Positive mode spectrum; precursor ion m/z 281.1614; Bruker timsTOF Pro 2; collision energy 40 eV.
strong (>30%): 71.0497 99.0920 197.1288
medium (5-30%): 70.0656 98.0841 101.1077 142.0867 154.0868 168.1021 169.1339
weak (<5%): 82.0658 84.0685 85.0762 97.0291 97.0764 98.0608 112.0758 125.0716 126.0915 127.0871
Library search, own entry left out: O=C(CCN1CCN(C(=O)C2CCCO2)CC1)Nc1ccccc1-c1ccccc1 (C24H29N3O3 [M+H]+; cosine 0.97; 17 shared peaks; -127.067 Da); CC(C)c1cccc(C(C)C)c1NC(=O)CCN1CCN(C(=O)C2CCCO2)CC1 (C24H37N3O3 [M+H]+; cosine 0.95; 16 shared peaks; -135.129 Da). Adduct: [M+H]+. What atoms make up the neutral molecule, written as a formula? C13H20N4O3. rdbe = 6. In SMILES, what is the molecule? Cc1noc(CN2CCN(C(=O)C3CCCO3)CC2)n1.
